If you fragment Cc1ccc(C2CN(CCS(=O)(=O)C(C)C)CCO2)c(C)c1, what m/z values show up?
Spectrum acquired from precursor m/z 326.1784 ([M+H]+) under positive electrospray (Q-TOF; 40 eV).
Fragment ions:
<pre>
mz:160.1124 | ab:100
mz:188.1438 | ab:92
mz:131.0859 | ab:44
mz:191.1312 | ab:27
mz:175.1359 | ab:23
mz:173.1200 | ab:21
mz:218.1545 | ab:20
mz:120.0936 | ab:20
mz:158.0971 | ab:19
mz:159.1066 | ab:12
mz:130.0783 | ab:12
mz:204.1390 | ab:12
mz:174.1275 | ab:11
mz:186.1283 | ab:11
mz:219.1619 | ab:11
mz:133.1016 | ab:10
mz:145.0890 | ab:10
mz:172.1124 | ab:9
</pre>
CCS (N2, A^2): 181.3
